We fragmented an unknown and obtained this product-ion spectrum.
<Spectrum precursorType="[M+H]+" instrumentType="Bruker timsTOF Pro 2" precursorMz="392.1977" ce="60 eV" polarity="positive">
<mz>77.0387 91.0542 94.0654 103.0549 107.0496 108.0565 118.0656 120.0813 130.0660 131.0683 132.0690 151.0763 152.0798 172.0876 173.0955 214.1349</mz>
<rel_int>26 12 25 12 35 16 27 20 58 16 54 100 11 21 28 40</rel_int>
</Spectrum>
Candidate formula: C23H25N3O3. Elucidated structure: c1ccccc1-n1nc(C2CC2)c(C)c1NC(=O)Cc1ccc(OC)c(OC)c1.
